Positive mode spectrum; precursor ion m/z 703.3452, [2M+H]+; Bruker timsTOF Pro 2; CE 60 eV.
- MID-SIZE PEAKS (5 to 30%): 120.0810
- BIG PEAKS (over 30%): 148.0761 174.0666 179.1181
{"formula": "C19H21N5O2", "smiles": "CNC(=O)c1ccc(CN(C)Cc2c(O)nnn2-c2ccccc2)cc1"}
